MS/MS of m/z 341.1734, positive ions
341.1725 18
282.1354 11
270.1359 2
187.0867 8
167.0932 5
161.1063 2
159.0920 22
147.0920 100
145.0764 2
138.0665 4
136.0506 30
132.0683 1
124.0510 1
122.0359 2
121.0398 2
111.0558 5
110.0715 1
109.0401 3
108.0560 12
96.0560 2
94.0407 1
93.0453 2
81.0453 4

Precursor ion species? [M+H]+. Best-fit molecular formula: C17H20N6O2. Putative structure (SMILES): CNC(=O)Cn1cc(NC(=O)Cn2cnc3cc(C)c(C)cc32)cn1. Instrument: Bruker timsTOF Pro 2. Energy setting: 40 eV. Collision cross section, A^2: 179.6.
